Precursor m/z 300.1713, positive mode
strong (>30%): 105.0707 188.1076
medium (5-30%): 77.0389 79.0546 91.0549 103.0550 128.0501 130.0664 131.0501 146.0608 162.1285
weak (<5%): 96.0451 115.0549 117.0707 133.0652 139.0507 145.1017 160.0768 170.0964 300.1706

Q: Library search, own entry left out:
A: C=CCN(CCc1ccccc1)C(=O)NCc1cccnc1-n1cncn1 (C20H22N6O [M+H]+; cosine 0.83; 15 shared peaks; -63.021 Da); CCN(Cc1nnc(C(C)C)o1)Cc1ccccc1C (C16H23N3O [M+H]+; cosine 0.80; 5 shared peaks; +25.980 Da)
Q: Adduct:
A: [M+H]+
Q: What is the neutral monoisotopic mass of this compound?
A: 299.1634
Q: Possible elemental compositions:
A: C10H21N9S (-0.1 ppm), C17H21N3O2 (+2.2 ppm), C14H25N3O2S (-9.1 ppm); 22 CHNOPSFCl formulas within 10 ppm
Q: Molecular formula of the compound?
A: C17H21N3O2
Q: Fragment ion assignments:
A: 188.1076 C12H14NO+; 130.0664 C9H8N+; 105.0707 C8H9+
Q: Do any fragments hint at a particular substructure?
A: 91.0549 = benzyl/tropylium; 77.0389 = phenyl
Q: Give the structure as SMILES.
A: C=CCN(CCc1ccccc1)C(=O)NCc1cc(C)on1
Q: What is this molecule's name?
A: 3-[(5-methyl-1,2-oxazol-3-yl)methyl]-1-(2-phenylethyl)-1-(prop-2-en-1-yl)urea
Q: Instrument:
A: Bruker timsTOF Pro 2
Q: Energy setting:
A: stepped 20/40/60 eV
Q: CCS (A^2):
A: 165.4
